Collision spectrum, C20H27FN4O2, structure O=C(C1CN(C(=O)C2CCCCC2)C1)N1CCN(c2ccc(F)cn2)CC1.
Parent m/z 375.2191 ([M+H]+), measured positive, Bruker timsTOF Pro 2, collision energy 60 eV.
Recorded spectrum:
83.0866:176[C6H11+] 96.0254:228[C5H3FN+] 137.0517:126[C7H6FN2+] 139.0674:999[C7H8FN2+] 165.0831:539[C9H10FN2+]
166.0808:162 180.0938:84[C9H11FN3+] 182.1099:365[C9H13FN3+]
Collision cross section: 188.1
